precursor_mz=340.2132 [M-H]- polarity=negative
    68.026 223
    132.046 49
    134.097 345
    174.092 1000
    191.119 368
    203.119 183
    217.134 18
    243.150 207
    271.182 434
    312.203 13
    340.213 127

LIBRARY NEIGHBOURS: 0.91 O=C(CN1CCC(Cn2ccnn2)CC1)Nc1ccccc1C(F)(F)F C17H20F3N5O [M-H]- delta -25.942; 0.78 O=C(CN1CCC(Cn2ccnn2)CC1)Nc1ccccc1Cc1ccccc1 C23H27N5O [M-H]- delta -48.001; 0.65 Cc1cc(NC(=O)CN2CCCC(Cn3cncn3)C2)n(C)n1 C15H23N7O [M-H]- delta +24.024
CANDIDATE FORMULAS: C11H31N7O3S (-1.3 ppm), C19H27N5O (-3.2 ppm), C16H30F3NO3 (+7.9 ppm); 20 CHNOPSFCl formulas within 10 ppm
FORMULA: C19H27N5O
SMILES: CC(C)c1ccccc1NC(=O)CN1CCC(Cn2ccnn2)CC1
INSTRUMENT: Bruker timsTOF Pro 2
COLLISION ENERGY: 40 eV
CCS: 187.6
